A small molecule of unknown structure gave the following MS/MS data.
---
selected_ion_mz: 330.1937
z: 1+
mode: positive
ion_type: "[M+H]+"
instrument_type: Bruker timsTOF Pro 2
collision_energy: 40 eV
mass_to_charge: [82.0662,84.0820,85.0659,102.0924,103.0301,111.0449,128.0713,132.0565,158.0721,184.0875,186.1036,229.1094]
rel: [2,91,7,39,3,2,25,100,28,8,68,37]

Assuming [M+H]+, what neutral mass results? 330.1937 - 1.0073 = 329.1864 Da.
Considering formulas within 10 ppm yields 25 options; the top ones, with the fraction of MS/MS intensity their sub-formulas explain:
C14H24FN5O3 +0.3 ppm, 100%
C15H28N3O3P -1.2 ppm, 91%
C16H28ClN3O2 -1.8 ppm, 91%
C17H23N5O2 +3.8 ppm, 100%
Result: C17H23N5O2 (+3.8 ppm, RDBE 9). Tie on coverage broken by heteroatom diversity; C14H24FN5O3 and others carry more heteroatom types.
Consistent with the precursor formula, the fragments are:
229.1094 C12H13N4O+, loss of C5H11NO
186.1036 C11H12N3+, loss of C6H12N2O2
158.0721 C9H8N3+, loss of C8H16N2O2
132.0565 C7H6N3+, loss of C10H18N2O2
128.0713 C6H10NO2+, loss of C11H14N4
102.0924 C5H12NO+, loss of C12H12N4O
84.0820 C5H10N+, loss of C12H14N4O2; tetrahydropyridinium (piperidine type)
Hence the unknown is C1CC(NC(=O)N2CCCC(O)C2)CCN1c1ccc(C#N)cn1, corresponding to C17H23N5O2.
